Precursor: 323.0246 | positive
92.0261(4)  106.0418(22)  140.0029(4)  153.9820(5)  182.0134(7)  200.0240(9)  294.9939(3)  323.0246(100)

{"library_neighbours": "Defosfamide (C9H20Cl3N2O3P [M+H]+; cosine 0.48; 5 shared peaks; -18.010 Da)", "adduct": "[M+H]+", "formula": "C9H18Cl3N2O2P", "precursor_ion": "C9H19Cl3N2O2P+", "fragments": "153.9820 C3H6ClNO2P+, 140.0029 C4H8Cl2N+, 106.0418 C4H9ClN+, 92.0261 C3H7ClN+", "class": "Isofamides", "name": "Trofosfamide", "smiles": "C(CCl)N(CCCl)P1(=O)OCCCN1CCCl", "instrument": "Orbitrap ID-X", "collision_energy": "NCE 15"}
